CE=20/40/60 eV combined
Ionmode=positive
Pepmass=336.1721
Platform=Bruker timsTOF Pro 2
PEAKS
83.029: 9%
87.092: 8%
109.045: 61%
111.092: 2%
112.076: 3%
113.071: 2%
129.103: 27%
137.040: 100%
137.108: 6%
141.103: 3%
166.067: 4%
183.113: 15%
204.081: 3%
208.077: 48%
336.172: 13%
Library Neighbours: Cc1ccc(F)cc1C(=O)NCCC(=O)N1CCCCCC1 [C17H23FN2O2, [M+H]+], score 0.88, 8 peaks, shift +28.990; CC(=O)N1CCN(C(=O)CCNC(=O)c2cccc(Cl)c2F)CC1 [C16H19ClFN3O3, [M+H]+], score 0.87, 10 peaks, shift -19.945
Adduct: [M+H]+
Neutral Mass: 335.1645
Formula: C17H22FN3O3
Fragments: 208.077 C11H11FNO2+, 183.113 C9H15N2O2+, 137.040 C8H6FO+, 129.103 C6H13N2O+, 109.045 C7H6F+
Groups: amide; benzene ring; piperazine; aryl fluoride
Smiles: CC(=O)N1CCN(C(=O)CCNC(=O)c2cc(F)ccc2C)CC1
